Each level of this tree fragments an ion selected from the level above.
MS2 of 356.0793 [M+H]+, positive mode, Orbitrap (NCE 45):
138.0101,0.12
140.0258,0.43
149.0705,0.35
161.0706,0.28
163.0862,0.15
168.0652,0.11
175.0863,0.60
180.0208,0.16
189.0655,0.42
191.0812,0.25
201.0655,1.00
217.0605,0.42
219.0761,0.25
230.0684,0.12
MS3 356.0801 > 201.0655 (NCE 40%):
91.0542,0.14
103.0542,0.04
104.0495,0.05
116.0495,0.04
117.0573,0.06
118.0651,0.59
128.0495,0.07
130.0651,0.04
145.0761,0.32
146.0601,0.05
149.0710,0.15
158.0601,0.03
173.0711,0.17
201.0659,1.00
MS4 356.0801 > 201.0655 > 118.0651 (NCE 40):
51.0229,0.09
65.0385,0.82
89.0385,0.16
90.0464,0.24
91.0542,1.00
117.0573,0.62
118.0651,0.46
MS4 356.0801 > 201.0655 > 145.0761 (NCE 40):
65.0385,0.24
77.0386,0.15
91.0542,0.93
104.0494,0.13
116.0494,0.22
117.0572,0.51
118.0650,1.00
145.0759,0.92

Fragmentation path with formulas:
C18H15ClN3O3+ -(C7H6ClNO)-> C11H9N2O2+ -(C3HNO2)-> C8H8N+
C18H15ClN3O3+ -(C7H6ClNO)-> C11H9N2O2+ -(C2O2)-> C9H9N2+
FORMULA	C18H14ClN3O3
SMILES	Cc1cc(C)c2c3c(oc2n1)C(=O)N(c1cccc(Cl)c1)CC(=O)N3
